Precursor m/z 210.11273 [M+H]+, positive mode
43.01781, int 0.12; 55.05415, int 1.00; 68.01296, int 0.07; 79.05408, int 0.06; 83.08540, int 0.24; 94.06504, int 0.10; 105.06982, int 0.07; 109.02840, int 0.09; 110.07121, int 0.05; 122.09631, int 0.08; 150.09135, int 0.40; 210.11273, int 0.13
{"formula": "C11H15NO3", "smiles": "Cc1onc(C2CCCCC2)c1C(=O)O", "instrument": "Orbitrap ID-X", "collision_energy": "45% (normalized)"}
